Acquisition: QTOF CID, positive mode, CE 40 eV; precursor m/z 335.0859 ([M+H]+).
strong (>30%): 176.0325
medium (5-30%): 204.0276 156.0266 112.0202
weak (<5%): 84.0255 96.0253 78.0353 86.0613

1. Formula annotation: C13H13F3N2O5
2. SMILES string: O=C(O)C1CN(C(=O)c2ncccc2OCC(F)(F)F)CCO1
